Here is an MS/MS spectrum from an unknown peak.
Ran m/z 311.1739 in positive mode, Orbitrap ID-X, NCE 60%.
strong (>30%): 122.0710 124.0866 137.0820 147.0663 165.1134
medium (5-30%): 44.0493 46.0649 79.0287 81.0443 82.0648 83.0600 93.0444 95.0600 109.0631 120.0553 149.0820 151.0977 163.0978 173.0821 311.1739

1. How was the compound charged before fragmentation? [M+H]+
2. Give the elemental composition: C15H18N8
3. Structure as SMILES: CN(C)c1ccc(N2CCN(c3nccnc3C#N)CC2)nn1
4. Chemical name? 3-{4-[6-(dimethylamino)pyridazin-3-yl]piperazin-1-yl}pyrazine-2-carbonitrile
